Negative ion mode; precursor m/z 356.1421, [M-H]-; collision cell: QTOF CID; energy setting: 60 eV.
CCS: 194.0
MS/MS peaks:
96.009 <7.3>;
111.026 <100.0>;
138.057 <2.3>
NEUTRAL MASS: 357.1489
PRECURSOR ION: C19H19FN3O3-
FRAGMENTS: 111.026 C6H4FO-; 96.009 C4H2NO2-
FORMULA: C19H20FN3O3
RDBE: 11
GROUPS: amide; lactam; benzene ring; pyridine; aryl fluoride
SMILES: CN1CCC(C(=O)NCc2ccc(Oc3cccc(F)c3)nc2)CC1=O
